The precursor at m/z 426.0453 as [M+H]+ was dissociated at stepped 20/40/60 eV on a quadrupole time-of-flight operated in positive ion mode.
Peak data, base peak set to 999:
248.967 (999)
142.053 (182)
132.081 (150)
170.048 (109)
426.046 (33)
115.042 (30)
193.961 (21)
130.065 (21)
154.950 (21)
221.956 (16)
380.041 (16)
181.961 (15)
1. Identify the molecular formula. C20H16BrN3O3
2. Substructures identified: carboxylic acid; amide; benzene ring; pyrazole; aryl bromide
3. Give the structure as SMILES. O=C(O)C1Cc2ccccc2CN1C(=O)c1cnn(-c2ccc(Br)cc2)c1
